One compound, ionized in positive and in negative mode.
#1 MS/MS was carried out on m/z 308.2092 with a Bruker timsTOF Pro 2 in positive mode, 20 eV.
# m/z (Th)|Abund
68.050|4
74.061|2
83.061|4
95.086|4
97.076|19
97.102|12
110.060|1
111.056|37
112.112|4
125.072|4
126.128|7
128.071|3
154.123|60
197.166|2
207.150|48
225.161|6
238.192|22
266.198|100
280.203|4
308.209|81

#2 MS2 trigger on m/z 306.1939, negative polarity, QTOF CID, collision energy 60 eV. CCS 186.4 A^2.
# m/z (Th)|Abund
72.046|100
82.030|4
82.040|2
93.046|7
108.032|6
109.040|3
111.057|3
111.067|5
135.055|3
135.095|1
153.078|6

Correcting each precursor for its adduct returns 307.2019 from 308.2092 as [M+H]+; 307.2012 from 306.1939 as [M-H]-.
Composition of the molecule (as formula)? C15H25N5O2. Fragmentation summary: from the [M+H]+ precursor, 266.198 C13H24N5O+; 154.123 C9H16NO+; 126.128 C8H16N+; 97.102 C7H13+; 95.086 C7H11+. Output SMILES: CC(=O)N(C)Cc1cn(CC(=O)NC2CCC(C)CC2)nn1.
